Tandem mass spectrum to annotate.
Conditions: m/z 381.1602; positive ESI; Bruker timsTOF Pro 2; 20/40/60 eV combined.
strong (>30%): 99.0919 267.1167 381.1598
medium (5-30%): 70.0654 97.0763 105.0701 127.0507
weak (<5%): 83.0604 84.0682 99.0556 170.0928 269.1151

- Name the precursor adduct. [M+H]+
- Molecular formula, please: C17H24N4O4S
- Tentative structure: Cc1ccc(S(=O)(=O)N2CCN(CC(=O)N3CCNC3=O)CC2)c(C)c1
